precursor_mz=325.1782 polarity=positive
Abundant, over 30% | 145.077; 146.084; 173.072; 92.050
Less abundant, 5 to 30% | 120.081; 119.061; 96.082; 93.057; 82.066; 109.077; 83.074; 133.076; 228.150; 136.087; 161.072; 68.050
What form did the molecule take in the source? [M+H]+
Candidate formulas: C16H24F4O2 (-1.0 ppm), C17H20N6O (+3.3 ppm), C11H22F2N6O3 (-3.8 ppm), C13H25FN2O6 (+3.9 ppm); 33 CHNOPSFCl formulas within 10 ppm
Give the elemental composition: C17H20N6O
Calculated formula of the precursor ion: C17H21N6O+
Major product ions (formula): 173.072 C10H9N2O+, 146.084 C9H10N2+, 145.077 C9H9N2+
Neutral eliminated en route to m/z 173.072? C7H12N4
Q: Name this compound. 7-methyl-2-{[2-(4H-1,2,4-triazol-3-yl)piperidin-1-yl]methyl}-4H-pyrido[1,2-a]pyrimidin-4-one
Q: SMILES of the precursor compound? n1c(CN2CCCCC2c2nnc[nH]2)cc(=O)n2cc(C)ccc12
MS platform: Bruker timsTOF Pro 2
CE: 60 eV
Collision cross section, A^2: 177.5
